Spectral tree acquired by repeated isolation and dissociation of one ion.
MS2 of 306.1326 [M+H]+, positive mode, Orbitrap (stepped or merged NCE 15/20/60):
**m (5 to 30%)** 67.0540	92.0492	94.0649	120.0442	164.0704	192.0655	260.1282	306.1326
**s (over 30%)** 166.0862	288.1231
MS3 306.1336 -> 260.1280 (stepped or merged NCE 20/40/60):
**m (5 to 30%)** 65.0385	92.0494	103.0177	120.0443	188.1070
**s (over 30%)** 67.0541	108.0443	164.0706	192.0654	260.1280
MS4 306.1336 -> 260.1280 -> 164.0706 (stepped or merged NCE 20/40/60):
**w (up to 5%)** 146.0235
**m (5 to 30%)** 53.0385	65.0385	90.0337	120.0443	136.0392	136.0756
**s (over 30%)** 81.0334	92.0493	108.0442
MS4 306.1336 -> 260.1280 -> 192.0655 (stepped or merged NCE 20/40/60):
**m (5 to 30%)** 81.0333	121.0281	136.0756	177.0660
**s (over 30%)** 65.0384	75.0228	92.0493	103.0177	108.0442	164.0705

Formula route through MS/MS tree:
C16H20NO5+ -(CH2O2)-> C15H18NO3+ -(C6H8O)-> C9H10NO2+
C16H20NO5+ -(CH2O2)-> C15H18NO3+ -(C5H8)-> C10H10NO3+
Question: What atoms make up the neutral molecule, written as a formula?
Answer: C16H19NO5
Question: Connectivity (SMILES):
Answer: CCOC(=O)c1ccc(NC(=O)C2CCC(C(=O)O)C2)cc1
